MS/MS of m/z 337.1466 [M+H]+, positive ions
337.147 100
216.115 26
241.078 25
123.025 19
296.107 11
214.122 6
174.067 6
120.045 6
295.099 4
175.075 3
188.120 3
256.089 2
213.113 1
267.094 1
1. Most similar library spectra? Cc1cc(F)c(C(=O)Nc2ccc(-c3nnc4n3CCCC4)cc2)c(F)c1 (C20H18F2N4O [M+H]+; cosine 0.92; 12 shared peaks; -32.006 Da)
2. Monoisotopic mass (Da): 336.1386
3. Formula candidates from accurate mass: C19H17FN4O (+2.0 ppm), C12H14F2N10 (+6.6 ppm), C10H21ClN8O3 (-9.5 ppm); 58 CHNOPSFCl formulas within 10 ppm
4. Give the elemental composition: C19H17FN4O
5. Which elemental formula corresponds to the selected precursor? C19H18FN4O+
6. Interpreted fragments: 296.107 C16H13FN4O+, 295.099 C16H12FN4O+, 123.025 C7H4FO+, 120.045 C7H6NO+
7. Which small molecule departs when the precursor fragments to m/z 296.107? C3H5
8. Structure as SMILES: O=C(Nc1ccc(-c2nnc3n2CCCC3)cc1)c1ccccc1F
9. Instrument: Bruker timsTOF Pro 2
10. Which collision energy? 40 eV
11. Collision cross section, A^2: 184.9
